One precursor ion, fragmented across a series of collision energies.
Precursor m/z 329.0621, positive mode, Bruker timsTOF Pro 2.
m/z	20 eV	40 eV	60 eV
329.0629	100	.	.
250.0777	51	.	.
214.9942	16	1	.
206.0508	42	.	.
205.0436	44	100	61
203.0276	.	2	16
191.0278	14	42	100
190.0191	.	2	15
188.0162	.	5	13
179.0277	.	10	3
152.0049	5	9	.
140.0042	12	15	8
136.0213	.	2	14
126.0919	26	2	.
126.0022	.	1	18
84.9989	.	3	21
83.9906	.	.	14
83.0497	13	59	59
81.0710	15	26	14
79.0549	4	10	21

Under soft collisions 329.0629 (C13H17N2O4S2+) leads; under hard collisions 191.0278 (C9H7N2OS+) leads.
Question: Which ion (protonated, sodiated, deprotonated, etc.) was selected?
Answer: [M+H]+
Question: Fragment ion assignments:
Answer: 250.0777 C12H14N2O2S+; 214.9942 C7H7N2O2S2+; 206.0508 C10H10N2OS+; 205.0436 C10H9N2OS+; 203.0276 C10H7N2OS+; 191.0278 C9H7N2OS+; 188.0162 C10H6NOS+; 179.0277 C8H7N2OS+
Question: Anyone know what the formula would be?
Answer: C13H16N2O4S2
Question: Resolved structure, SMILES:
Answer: CS(=O)(=O)c1sccc1-c1noc(CCC2CCOC2)n1
